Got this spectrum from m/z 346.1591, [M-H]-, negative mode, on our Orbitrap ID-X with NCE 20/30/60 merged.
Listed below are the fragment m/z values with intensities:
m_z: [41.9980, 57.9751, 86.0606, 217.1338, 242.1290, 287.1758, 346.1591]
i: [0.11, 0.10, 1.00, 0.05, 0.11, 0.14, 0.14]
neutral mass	347.1667
precursor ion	C18H24N3O2S-
fragments	86.0606 C4H8NO-; 57.9751 CNS-; 41.9980 CNO-
diagnostic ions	41.9980 = cyanate
formula	C18H25N3O2S
rdbe	8
groups	amide, aniline nitrogen, benzene ring
name	N-[4-(1-azepanylcarbonyl)phenyl]-N'-isobutyrylthiourea
smiles	CC(C)C(=O)NC(=S)Nc1ccc(C(=O)N2CCCCCC2)cc1
